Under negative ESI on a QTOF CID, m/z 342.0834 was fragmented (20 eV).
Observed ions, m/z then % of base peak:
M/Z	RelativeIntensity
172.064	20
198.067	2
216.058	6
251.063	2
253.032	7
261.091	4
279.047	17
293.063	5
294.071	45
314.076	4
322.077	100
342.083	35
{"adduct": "[M-H]-", "formula": "C16H14FN5OS", "precursor_ion": "C16H13FN5OS-", "fragments": "322.077 C16H12N5OS-", "neutral_losses": "FH (hydrogen fluoride) to 322.077", "smiles": "Cc1ccc(C(=O)Nc2cc(-n3nnnc3C3CC3)ccc2F)s1", "name": "N-[5-(5-cyclopropyl-1H-1,2,3,4-tetrazol-1-yl)-2-fluorophenyl]-5-methylthiophene-2-carboxamide"}
